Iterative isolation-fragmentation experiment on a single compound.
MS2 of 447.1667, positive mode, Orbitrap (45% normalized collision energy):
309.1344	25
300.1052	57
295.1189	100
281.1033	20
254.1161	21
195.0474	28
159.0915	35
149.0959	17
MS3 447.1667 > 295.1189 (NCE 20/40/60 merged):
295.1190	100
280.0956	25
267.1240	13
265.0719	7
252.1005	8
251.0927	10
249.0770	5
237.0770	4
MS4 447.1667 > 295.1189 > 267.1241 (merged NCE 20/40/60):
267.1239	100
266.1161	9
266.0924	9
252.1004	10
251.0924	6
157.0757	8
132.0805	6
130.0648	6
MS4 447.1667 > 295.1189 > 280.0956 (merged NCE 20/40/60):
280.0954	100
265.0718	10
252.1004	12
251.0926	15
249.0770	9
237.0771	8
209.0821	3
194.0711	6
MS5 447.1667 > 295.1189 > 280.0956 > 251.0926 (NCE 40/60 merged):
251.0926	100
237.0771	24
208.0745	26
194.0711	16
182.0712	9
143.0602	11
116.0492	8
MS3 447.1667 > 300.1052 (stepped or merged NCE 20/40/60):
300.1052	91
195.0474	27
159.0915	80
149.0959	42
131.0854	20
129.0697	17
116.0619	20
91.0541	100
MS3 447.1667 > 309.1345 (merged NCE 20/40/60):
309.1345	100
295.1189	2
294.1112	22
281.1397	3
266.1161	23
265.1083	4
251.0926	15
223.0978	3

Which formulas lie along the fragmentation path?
C24H23N4O5+ -(C8H8O3)-> C16H15N4O2+ -(CO)-> C15H15N4O+
C24H23N4O5+ -(C8H8O3)-> C16H15N4O2+ -(CH3)-> C15H12N4O2+ -(CHO)-> C14H11N4O+
C24H23N4O5+ -(C7H6O3)-> C17H17N4O2+
{"adduct": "[M+H]+", "formula": "C24H22N4O5", "smiles": "COc1ccc2nc(-c3ccc(C)c(NC(=O)C(C)Oc4ccc5c(c4)OCO5)c3)cn2n1"}
